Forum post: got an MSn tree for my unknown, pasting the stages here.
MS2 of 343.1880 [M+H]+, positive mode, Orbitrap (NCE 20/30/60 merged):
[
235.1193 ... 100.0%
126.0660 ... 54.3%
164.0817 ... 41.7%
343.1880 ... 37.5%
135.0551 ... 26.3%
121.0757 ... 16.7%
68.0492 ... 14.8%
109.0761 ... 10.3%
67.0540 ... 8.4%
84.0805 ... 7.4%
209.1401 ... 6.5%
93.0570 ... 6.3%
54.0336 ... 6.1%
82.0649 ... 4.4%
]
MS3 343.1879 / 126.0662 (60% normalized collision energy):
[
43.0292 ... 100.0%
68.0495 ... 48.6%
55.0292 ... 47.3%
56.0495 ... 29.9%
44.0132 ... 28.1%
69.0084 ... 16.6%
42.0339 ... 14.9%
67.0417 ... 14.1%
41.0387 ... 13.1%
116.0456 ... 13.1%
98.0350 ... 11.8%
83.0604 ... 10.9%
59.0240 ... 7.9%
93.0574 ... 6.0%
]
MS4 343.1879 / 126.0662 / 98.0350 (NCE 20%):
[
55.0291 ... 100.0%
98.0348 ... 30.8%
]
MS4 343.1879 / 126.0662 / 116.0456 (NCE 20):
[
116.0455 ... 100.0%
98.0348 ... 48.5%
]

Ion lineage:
C17H23N6O2+, minus C12H15N3O gives C5H8N3O+, minus C2H4 gives C3H4N3O+
Formula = C17H22N6O2
Smiles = O=C(NCc1ccncc1)N1CCC(n2nc(C3CC3)[nH]c2=O)CC1
